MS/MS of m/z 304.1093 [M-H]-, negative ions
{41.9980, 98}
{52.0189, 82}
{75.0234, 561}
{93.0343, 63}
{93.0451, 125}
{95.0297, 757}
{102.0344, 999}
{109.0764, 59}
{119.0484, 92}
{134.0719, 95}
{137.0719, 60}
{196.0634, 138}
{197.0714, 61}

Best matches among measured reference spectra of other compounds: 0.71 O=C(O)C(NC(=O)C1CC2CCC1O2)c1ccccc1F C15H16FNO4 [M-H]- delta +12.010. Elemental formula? C15H16FN3O3. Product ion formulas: 137.0719 C7H9N2O-, 134.0719 C7H8N3-, 119.0484 C6H5N3-, 102.0344 C7H4N-, 95.0297 C6H4F-, 93.0451 C5H5N2-, 75.0234 C6H3-, 41.9980 CNO-. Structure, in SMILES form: Cc1nn(C)c(C)c1C(=O)NC(C(=O)O)c1ccccc1F. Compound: 2-(2-fluorophenyl)-2-[(1,3,5-trimethyl-1H-pyrazol-4-yl)formamido]acetic acid. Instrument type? Orbitrap ID-X. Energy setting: NCE 60%.
